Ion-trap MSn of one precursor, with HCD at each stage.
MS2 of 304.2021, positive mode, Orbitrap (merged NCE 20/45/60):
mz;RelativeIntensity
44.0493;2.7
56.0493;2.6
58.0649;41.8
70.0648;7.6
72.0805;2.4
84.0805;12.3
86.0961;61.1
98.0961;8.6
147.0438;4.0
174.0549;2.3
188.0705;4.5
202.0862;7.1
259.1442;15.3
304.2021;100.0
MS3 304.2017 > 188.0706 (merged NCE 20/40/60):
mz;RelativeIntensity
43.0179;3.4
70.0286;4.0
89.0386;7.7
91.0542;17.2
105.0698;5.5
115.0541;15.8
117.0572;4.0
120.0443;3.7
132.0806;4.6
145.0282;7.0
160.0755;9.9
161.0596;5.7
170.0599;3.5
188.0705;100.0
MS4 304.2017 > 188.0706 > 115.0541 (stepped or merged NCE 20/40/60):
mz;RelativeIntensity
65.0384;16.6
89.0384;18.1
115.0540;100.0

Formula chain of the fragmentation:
C17H26N3O2+ -(C6H16N2)-> C11H10NO2+
Question: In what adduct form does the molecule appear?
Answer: [M+H]+
Question: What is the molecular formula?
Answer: C17H25N3O2
Question: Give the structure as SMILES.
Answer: CN(C)CCCNCCCNc1cc(=O)oc2ccccc12
Question: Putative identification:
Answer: 4-[(3-{[3-(dimethylamino)propyl]amino}propyl)amino]-2H-chromen-2-one
